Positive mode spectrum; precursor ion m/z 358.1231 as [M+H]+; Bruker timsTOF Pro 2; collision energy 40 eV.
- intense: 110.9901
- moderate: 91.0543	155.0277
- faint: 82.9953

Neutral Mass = 357.1147
Candidate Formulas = C10H18ClF6N5 (+0.9 ppm), C15H18ClF2N5O (-2.7 ppm), C18H19N3O3S (+3.1 ppm), C11H21F5NO4P (+8.4 ppm), C9H20ClF4N5O3 (-9.1 ppm); 86 CHNOPSFCl formulas within 10 ppm
Formula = C18H19N3O3S
Precursor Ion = C18H20N3O3S+
Smiles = CCCC(NC(=O)Cn1nc(-c2cccs2)oc1=O)c1ccccc1
